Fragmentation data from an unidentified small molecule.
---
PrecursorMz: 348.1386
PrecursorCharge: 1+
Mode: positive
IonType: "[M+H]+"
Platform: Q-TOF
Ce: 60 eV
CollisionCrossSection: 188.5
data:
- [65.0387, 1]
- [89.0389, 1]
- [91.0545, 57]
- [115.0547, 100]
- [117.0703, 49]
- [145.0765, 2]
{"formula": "C17H21N3O3S", "smiles": "O=S(=O)(Nc1nnc(CC2CCCC2)o1)c1ccc2c(c1)CCC2", "name": "N-[5-(cyclopentylmethyl)-1,3,4-oxadiazol-2-yl]-2,3-dihydro-1H-indene-5-sulfonamide"}
